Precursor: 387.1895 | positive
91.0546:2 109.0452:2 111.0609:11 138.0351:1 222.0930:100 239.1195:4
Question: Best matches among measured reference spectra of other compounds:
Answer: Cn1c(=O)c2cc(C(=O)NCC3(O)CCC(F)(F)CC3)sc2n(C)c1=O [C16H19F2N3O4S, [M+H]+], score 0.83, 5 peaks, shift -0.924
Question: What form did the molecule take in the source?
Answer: [M+H]+
Question: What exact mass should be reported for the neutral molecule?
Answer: 386.1817
Question: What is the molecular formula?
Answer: C19H25F3N2O3
Question: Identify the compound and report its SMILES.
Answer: CC(C)(C)C(=O)Nc1ccc(F)c(C(=O)NCC2(O)CCC(F)(F)CC2)c1
Question: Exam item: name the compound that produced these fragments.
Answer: N-[(4,4-difluoro-1-hydroxycyclohexyl)methyl]-5-(2,2-dimethylpropanamido)-2-fluorobenzamide
Question: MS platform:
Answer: Bruker timsTOF Pro 2
Question: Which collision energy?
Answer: 40 eV
Question: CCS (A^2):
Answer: 200.1
